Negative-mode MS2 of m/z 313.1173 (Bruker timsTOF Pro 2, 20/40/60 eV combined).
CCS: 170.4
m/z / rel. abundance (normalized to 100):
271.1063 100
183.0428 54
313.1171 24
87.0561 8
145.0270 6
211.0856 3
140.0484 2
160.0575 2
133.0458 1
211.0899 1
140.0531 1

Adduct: [M-H]-
Neutral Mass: 314.1242
Precursor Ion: C15H16F3N2O2-
Fragments: 271.1063 C13H14F3N2O-; 183.0428 C10H6F3-; 145.0270 C7H4F3-; 87.0561 C3H7N2O-
Neutral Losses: C2H2O (ketene) to 271.1063
Formula: C15H17F3N2O2
Rdbe: 7
Groups: amide, benzene ring, trifluoromethyl
Smiles: c1(C2CC2NC(=O)CN(C)C(C)=O)ccccc1C(F)(F)F
